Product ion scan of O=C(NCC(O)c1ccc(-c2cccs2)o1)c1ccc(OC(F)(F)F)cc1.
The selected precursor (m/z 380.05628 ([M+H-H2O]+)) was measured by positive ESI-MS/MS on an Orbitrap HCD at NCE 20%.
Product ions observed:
<pre>
	189.01583 (rel. int. 100)
	110.98972 (rel. int. 14)
	174.03725 (rel. int. 8)
	380.05702 (rel. int. 6)
	175.02135 (rel. int. 3)
</pre>
